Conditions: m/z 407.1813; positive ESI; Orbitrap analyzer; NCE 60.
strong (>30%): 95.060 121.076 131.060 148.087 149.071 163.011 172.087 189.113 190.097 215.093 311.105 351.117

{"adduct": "[M+H]+", "neutral_mass": "406.1729", "precursor_ion": "C19H22F3N6O+", "formula": "C19H21F3N6O", "rdbe": "11", "groups": "amide; pyridine; pyrazole; trifluoromethyl", "smiles": "Cc1cc(C)n(-c2ccc(NC(=O)c3cnn(C(C)(C)C)c3C(F)(F)F)cn2)n1"}
